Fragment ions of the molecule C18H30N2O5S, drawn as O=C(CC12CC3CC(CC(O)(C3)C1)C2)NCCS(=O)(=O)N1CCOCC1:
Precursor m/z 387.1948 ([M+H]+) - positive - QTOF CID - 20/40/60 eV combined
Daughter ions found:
88.077|71 C4H10NO+
91.055|8 C7H7+
93.070|25 C7H9+
95.050|13 C6H7O+
105.071|7 C8H9+
107.086|12 C8H11+
133.102|10 C10H13+
147.118|9 C11H15+
150.023|25 C4H8NO3S+
151.112|61 C10H15O+
195.081|16
236.166|6 C14H22NO2+
282.117|45 C14H20NO3S+
300.127|100 C14H22NO4S+
369.185|39 C18H29N2O4S+
387.196|6 C18H31N2O5S+
Ion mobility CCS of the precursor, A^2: 193.2
